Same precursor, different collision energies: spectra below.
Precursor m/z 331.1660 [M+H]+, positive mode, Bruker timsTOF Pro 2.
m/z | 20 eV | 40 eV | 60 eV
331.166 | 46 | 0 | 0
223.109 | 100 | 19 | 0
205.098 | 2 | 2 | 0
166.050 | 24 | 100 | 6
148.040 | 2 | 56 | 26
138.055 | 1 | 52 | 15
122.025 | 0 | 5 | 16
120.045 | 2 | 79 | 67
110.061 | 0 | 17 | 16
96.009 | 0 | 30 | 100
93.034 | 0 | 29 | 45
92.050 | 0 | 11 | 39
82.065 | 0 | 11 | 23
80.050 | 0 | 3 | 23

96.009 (C4H2NO2+) becomes the base peak at high energy, while 223.109 (C11H15N2O3+) holds that role at low energy.
Q: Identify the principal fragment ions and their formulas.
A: 223.109 C11H15N2O3+; 166.050 C8H8NO3+; 148.040 C8H6NO2+; 138.055 C7H8NO2+; 122.025 C6H4NO2+; 120.045 C7H6NO+; 110.061 C6H8NO+; 96.009 C4H2NO2+
Q: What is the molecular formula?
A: C18H22N2O4
Q: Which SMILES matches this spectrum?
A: Cc1ccccc1OC(C)CNC(=O)c1ncoc1C1CCCO1
